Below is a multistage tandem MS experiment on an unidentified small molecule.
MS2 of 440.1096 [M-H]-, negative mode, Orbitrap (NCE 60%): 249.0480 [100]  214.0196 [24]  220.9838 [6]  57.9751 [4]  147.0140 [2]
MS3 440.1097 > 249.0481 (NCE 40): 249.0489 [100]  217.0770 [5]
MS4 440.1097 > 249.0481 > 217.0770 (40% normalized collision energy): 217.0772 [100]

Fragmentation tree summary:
C22H22N3O3S2- -(C7H13NO3S)-> C15H9N2S- -(S)-> C15H9N2-
1. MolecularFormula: C22H23N3O3S2
2. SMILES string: O=C(CSc1nc(-c2ccccc2)[nH]c1S(=O)(=O)c1ccccc1)N1CCCCC1
